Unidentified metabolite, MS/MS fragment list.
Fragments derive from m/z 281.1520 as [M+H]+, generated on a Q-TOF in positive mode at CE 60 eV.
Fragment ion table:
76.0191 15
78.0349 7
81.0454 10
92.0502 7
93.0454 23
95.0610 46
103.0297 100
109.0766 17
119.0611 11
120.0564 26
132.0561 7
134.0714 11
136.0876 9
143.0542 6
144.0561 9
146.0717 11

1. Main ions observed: 146.0717 C8H8N3+; 134.0714 C7H8N3+; 120.0564 C6H6N3+; 119.0611 C7H7N2+; 103.0297 C6H3N2+; 95.0610 C5H7N2+; 93.0454 C5H5N2+; 76.0191 C5H2N+
2. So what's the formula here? C15H16N6
3. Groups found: nitrile, pyridine, piperazine
4. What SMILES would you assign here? Cc1nccnc1N1CCN(c2cccc(C#N)n2)CC1
